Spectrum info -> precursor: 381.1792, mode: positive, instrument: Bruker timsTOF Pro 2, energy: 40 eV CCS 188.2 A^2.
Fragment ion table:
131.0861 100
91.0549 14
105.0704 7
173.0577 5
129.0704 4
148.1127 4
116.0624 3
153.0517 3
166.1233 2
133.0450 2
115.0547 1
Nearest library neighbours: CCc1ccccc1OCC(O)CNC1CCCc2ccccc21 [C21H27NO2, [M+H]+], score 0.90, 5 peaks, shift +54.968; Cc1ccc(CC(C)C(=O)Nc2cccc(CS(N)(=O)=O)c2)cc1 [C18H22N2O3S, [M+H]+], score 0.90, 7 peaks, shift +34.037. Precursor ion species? [M+H]+. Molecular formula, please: C20H23F3N2O2. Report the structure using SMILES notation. CC(NC(=O)NCC(O)CCc1ccccc1)c1ccc(C(F)(F)F)cc1.
